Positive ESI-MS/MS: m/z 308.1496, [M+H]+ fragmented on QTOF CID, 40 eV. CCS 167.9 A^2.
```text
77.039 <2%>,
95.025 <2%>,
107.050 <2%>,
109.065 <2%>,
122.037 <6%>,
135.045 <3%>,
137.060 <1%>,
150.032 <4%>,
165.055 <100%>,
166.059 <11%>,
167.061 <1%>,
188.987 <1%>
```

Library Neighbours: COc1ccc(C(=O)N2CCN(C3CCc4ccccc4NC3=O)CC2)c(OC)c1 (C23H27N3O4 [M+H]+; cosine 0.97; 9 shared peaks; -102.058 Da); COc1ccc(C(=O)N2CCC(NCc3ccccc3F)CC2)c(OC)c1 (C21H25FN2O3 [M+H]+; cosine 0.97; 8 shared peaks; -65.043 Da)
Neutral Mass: 307.1420
Formula: C16H21NO5
Precursor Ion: C16H22NO5+
Fragments: 165.055 C9H9O3+; 122.037 C7H6O2+
Smiles: COc1ccc(C(=O)NC2(C(=O)O)CCCCC2)c(OC)c1
